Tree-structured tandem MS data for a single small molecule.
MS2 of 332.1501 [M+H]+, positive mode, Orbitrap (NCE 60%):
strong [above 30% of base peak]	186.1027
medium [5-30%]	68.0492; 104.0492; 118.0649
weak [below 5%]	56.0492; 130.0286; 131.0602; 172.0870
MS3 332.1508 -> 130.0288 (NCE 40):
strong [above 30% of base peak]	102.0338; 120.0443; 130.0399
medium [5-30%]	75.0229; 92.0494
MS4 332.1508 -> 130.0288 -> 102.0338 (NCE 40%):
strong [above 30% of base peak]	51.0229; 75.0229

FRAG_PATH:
C19H18N5O+ -(C11H14N4)-> C8H4NO+ -(CO)-> C7H4N+
Formula: C19H17N5O
Smiles: Cn1c(CCNC(=O)c2cccc(C#N)c2)nnc1-c1ccccc1
